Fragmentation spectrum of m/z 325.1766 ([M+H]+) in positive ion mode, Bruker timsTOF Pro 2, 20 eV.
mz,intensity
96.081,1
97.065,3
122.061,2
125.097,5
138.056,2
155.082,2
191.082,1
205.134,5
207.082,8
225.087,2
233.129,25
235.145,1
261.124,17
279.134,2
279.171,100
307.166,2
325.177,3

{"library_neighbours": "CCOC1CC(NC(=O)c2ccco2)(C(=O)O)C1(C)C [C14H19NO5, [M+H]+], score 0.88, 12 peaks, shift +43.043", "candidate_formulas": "C19H23F3O (-2.4 ppm), C16H24N2O5 (+2.5 ppm), C14H26F2N2O2S (+3.1 ppm); 32 CHNOPSFCl formulas within 10 ppm", "formula": "C16H24N2O5", "fragments": "279.171 C15H23N2O3+; 261.124 C14H17N2O3+; 233.129 C13H17N2O2+; 205.134 C12H17N2O+; 125.097 C8H13O+", "name": "3-ethoxy-2,2-dimethyl-1-[5-(propan-2-yl)-1,2-oxazole-3-amido]cyclobutane-1-carboxylic acid", "smiles": "CCOC1CC(NC(=O)c2cc(C(C)C)on2)(C(=O)O)C1(C)C"}
